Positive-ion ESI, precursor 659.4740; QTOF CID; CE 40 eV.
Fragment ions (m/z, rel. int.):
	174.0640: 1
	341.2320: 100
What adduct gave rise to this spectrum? [2M+Na]+
Candidate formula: C18H30N4O
Give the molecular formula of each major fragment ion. 341.2320 C18H30N4NaO+
Identify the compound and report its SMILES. n1(C)ccc(C(C)NC(=O)N2CCCC3(CCCCC3)CC2)n1
